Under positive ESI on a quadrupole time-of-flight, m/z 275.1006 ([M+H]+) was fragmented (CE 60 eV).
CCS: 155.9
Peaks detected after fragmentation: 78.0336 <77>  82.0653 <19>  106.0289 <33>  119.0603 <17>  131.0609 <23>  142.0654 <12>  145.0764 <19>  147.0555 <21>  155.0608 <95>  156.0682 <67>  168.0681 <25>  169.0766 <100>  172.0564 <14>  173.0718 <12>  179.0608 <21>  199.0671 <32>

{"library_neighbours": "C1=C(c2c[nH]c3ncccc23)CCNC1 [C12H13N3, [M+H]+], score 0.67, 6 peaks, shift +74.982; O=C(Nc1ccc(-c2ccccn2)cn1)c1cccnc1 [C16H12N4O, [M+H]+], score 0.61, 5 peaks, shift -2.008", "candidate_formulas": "C14H17ClF2O (-1.0 ppm), C12H13F3N2O2 (+1.5 ppm), C8H15N6O3P (-3.7 ppm); 27 CHNOPSFCl formulas within 10 ppm", "formula": "C12H13F3N2O2", "smiles": "O=C(O)c1cccnc1N1CCC(CC(F)(F)F)C1"}
